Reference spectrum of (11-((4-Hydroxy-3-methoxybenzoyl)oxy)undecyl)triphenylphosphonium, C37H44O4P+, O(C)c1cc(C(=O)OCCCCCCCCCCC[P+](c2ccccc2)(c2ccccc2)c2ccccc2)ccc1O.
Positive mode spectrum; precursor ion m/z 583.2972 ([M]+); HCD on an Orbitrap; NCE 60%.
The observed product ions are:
| m/z | rel. int. | ion |
|---|---|---|
| 262.0909 | 100 | C18H15P+ |
| 415.2556 | 63 | C29H36P+ |
| 289.1148 | 57 | C20H18P+ |
| 275.0991 | 48 | C19H16P+ |
| 199.0673 | 17 | C13H12P+ |
| 263.0992 | 13 | C18H16P+ |
| 185.0517 | 12 | C12H10P+ |
| 331.1615 | 12 | C23H24P+ |
| 108.0124 | 10 |  |
| 261.0831 | 9 | C18H14P+ |
| 317.1460 | 8 | C22H22P+ |
| 345.1771 | 7 | C24H26P+ |
| 183.0364 | 7 | C12H8P+ |
| 431.2496 | 6 | C29H36OP+ |
| 184.0441 | 6 | C12H9P+ |
| 373.2084 | 4 | C26H30P+ |
| 200.0749 | 3 | C13H13P+ |
| 186.0594 | 3 | C12H11P+ |
| 303.1315 | 3 | C21H20P+ |
| 294.0809 | 3 |  |
